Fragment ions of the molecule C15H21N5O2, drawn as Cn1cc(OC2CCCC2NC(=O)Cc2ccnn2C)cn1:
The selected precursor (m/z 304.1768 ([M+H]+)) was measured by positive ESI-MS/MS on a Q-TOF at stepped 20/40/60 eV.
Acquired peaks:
67.055;4 "C5H7+"
84.082;66 "C5H10N+"
95.061;47 "C5H7N2+"
99.056;14 "C4H7N2O+"
123.056;21 "C6H7N2O+"
140.082;6 "C6H10N3O+"
182.130;5 "C9H16N3O+"
206.129;28 "C11H16N3O+"
304.178;100 "C15H22N5O2+"
